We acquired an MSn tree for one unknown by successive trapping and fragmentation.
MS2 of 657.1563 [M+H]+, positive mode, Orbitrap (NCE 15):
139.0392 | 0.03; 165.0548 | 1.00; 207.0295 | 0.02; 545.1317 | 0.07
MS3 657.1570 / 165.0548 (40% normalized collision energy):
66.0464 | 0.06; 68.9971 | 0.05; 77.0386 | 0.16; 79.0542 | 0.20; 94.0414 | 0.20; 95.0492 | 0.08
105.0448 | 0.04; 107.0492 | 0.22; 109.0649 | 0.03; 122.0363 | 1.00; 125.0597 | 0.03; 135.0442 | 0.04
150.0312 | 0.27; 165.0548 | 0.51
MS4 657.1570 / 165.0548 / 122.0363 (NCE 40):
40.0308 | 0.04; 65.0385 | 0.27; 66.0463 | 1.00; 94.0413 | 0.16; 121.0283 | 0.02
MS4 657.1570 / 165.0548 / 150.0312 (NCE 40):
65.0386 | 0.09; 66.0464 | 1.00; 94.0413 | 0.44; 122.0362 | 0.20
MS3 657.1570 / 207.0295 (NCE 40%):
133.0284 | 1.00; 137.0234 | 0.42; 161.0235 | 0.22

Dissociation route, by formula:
C30H29N2O15+, minus C21H20N2O12 gives C9H9O3+, minus C2H3O gives C7H6O2+
C30H29N2O15+, minus C21H20N2O12 gives C9H9O3+, minus CH3 gives C8H6O3+
C30H29N2O15+, minus C20H22N2O10 gives C10H7O5+
formula	C30H28N2O15
class	Nucleosides, nucleotides, and analogues / Pyrimidine nucleosides
smiles	C=C(Oc1cc(C(=O)OCC2OC(n3ccc(=O)[nH]c3=O)C(OC(C)=O)C2OC(=O)c2c(C)cc(O)cc2OC)ccc1O)C(=O)O
